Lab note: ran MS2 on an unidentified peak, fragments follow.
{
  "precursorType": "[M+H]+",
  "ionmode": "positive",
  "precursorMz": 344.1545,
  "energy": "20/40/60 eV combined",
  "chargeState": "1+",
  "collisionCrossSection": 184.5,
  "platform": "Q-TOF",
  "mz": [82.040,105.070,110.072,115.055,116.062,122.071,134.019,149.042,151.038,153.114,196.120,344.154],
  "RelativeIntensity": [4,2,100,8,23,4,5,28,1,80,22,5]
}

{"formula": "C17H21N5OS", "smiles": "c1ccc2c(c1)SCCC2NC(=O)N(C)Cc1nnc2n1CCC2"}
